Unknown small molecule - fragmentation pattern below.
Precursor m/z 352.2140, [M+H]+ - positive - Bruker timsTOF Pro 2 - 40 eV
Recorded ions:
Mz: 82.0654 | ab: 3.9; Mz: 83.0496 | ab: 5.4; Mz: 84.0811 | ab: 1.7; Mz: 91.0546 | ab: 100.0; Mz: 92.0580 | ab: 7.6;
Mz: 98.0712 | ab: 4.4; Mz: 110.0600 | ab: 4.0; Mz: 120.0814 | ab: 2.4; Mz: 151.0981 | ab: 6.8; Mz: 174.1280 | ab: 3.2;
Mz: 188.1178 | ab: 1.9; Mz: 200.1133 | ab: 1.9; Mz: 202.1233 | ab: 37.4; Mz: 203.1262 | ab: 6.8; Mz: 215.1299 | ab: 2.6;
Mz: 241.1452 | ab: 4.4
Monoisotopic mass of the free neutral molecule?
351.2059
Molecular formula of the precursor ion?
C20H26N5O+
Which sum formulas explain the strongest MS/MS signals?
241.1452 C14H17N4+; 202.1233 C13H16NO+; 151.0981 C7H11N4+; 91.0546 C7H7+; 83.0496 C5H7O+
Assign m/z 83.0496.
C5H7O+
What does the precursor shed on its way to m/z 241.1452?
C6H9NO
What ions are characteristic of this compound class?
91.0546 = benzyl/tropylium
Formula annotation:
C20H25N5O
What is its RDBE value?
11
Annotated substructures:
amide, tertiary amine, nitrile, benzene ring, pyrrolidine, pyrazole
Annotation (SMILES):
Cc1cc(NC(=O)C2CN(Cc3ccccc3)CC2C)nn1CCC#N
